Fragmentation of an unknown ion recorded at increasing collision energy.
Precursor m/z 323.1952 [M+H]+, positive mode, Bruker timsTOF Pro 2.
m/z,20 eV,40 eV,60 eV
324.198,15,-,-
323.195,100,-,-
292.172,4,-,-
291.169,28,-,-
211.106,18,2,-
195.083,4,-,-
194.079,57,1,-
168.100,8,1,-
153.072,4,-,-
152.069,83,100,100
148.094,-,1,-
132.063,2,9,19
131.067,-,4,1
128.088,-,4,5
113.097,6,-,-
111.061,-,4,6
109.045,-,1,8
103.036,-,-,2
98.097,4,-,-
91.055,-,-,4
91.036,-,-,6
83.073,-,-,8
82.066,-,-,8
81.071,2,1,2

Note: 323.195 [C15H26F3N2O2+] is the top peak at low CE, replaced by 152.069 [C6H9F3N+] once the energy is high.
Product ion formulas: 291.169 C14H22F3N2O+; 211.106 C8H14F3N2O+; 194.079 C8H11F3NO+; 152.069 C6H9F3N+; 132.063 C6H8F2N+. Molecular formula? C15H25F3N2O2. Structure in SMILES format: COCCC1(CNC(=O)N2CCC(C(F)(F)F)C2(C)C)CC1.
